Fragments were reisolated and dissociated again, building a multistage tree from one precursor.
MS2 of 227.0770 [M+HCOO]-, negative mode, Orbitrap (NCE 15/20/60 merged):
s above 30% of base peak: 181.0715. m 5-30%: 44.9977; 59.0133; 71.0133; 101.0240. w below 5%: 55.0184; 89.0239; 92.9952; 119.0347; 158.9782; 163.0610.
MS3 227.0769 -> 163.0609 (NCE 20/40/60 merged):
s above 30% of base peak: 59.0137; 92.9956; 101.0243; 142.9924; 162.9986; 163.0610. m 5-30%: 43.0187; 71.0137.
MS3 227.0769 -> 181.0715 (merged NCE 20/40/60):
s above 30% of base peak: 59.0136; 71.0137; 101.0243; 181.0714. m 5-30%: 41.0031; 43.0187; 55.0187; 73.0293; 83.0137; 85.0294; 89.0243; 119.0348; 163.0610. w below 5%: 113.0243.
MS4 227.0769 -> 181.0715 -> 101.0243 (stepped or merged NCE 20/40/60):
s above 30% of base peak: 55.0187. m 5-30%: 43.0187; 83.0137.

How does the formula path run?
C7H15O8- -(CH4O3)-> C6H11O5-
C7H15O8- -(CH2O2)-> C6H13O6- -(C2H8O3)-> C4H5O3-
- Identify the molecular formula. C6H14O6
- What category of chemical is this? Carbohydrates and carbohydrate conjugates
- Natural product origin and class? Carbohydrates > Saccharides > Monosaccharides
- Deduced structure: OCC(O)C(O)C(O)C(O)CO
- Reported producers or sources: Theonella swinhoei, Aronia melanocarpa, Schefflera bodinieri, Escherichia coli and 86 more
